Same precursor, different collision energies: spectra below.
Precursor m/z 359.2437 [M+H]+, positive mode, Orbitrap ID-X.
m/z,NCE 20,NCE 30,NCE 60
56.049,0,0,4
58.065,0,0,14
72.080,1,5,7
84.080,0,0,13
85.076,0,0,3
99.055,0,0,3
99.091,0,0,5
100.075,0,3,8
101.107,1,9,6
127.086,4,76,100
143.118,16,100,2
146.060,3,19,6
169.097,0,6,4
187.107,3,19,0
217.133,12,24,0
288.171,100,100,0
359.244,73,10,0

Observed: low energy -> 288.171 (C16H22N3O2+) base peak; high energy -> 127.086 (C6H11N2O+) base peak.
Question: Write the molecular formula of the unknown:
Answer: C20H30N4O2
Question: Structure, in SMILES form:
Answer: CC(=O)N1CCCN(C(=O)NCC(c2ccccc2)N2CCCC2)CC1
